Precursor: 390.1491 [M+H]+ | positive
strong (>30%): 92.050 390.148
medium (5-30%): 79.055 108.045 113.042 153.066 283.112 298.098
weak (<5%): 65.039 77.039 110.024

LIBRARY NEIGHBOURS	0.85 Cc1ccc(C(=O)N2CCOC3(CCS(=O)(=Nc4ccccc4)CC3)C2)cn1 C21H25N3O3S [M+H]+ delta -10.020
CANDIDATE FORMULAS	C14H26F3N3O2S2 (-0.1 ppm), C14H26F2NO7P (+0.8 ppm), C16H21F6NO3 (-1.9 ppm), C19H23N3O4S (+2.3 ppm), C15H16F5N7 (+7.9 ppm); 110 CHNOPSFCl formulas within 10 ppm
FORMULA	C19H23N3O4S
FRAGMENTS	153.066 C7H9N2O2+; 108.045 C6H6NO+; 92.050 C6H6N+; 79.055 C6H7+; 65.039 C5H5+
GROUPS	amide, benzene ring, morpholine
SMILES	Cc1conc1C(=O)N1CCOC2(CCS(=O)(=Nc3ccccc3)CC2)C1
INSTRUMENT	Bruker timsTOF Pro 2
COLLISION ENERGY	20/40/60 eV combined
CCS	192.5
